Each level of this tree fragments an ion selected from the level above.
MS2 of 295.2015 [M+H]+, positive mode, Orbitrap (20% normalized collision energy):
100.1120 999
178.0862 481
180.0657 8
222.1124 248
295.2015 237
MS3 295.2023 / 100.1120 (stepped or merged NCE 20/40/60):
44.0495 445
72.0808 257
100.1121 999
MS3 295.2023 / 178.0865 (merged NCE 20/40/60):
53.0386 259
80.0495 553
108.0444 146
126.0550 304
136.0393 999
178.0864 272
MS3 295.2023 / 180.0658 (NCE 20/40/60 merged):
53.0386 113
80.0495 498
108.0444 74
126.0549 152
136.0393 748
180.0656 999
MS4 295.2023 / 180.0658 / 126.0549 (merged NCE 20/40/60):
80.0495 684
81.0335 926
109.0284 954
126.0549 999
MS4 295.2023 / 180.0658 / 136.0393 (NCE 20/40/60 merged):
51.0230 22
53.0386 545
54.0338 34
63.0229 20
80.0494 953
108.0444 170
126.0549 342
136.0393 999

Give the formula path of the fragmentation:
C16H27N2O3+, minus C10H13NO3 gives C6H14N+
C16H27N2O3+, minus C6H15NO gives C10H12NO2+
C16H27N2O3+, minus C7H17N gives C9H10NO3+, minus C3H2O gives C6H8NO2+
C16H27N2O3+, minus C7H17N gives C9H10NO3+, minus C2H4O gives C7H6NO2+
Q: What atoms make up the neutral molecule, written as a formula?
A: C16H26N2O3
Q: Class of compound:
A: Benzoic acids and derivatives
Q: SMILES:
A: CCCOc1ccc(C(=O)OCCN(CC)CC)cc1N
Q: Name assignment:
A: proparacaine
